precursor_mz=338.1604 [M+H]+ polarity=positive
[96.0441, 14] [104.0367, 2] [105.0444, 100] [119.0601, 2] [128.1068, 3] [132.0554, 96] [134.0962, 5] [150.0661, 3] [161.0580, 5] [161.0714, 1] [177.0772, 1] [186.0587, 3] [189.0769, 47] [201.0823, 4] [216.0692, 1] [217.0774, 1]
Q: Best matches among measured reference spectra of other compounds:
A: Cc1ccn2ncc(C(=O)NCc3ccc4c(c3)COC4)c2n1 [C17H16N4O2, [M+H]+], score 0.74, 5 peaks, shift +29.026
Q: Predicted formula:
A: C18H19N5O2
Q: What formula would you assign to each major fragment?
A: 189.0769 C9H9N4O+; 134.0962 C9H12N+
Q: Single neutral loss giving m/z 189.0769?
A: C9H11NO
Q: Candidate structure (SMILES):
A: Cc1cccc(NC(=O)Cn2nc(-c3ccccn3)n(C)c2=O)c1C
Q: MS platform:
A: Orbitrap ID-X
Q: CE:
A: 60% (normalized)
